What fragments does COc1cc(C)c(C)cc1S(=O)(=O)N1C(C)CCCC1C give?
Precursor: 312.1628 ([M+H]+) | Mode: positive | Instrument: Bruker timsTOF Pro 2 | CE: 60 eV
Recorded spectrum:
# STRONG (above 30% of base peak)
77.039,79.054,91.055,98.097,103.055,105.070
# MEDIUM (5-30%)
112.113,120.057
